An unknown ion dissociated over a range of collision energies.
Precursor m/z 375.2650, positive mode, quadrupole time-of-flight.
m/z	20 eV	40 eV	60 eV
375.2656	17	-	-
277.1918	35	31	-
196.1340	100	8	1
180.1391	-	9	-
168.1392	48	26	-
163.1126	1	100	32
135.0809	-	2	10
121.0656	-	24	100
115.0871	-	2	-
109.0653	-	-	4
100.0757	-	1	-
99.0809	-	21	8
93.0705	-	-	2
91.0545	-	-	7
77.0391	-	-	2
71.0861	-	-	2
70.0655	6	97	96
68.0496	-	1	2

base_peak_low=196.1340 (C11H18NO2+); base_peak_high=121.0656 (C8H9O+)
- Precursor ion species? [M+H]+
- Which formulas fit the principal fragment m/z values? 277.1918 C16H25N2O2+, 196.1340 C11H18NO2+, 168.1392 C10H18NO+, 163.1126 C11H15O+, 135.0809 C9H11O+, 121.0656 C8H9O+, 99.0809 C6H11O+, 70.0655 C4H8N+
- Which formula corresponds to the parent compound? C22H34N2O3
- Molecular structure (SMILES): COc1ccc(C(C)(C)CNC(=O)C2CCCN2C(=O)CC(C)(C)C)cc1
